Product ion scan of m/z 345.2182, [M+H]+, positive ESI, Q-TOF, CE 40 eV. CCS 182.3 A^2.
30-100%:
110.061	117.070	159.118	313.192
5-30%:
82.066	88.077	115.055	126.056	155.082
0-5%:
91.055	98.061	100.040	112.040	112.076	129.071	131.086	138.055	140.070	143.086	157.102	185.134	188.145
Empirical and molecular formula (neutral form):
C20H28N2O3
Compound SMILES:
COCCN1CC(C(=O)NCC2(C)CCCc3ccccc32)CC1=O
